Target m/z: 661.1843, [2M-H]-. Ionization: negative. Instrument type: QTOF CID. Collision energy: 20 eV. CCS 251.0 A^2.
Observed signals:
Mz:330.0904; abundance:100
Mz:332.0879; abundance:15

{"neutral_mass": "331.0975", "formula": "C18H18ClNO3", "fragments": "330.0904 C18H17ClNO3-"}
